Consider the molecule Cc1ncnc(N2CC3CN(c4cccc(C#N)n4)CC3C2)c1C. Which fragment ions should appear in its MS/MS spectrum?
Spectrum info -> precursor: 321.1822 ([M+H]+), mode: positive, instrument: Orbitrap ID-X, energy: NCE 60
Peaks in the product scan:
<peaks>
44.0494 <58>,
66.0336 <24>,
67.0540 <54>,
79.0540 <50>,
82.0649 <27>,
107.0602 <25>,
109.0758 <1000>,
120.0554 <50>,
124.0867 <43>,
132.0555 <129>,
136.0868 <386>,
146.0711 <294>,
150.1024 <98>,
170.0713 <28>,
176.1182 <23>,
184.0868 <31>,
188.1181 <54>,
190.1339 <65>,
198.1024 <107>,
321.1821 <168>
</peaks>
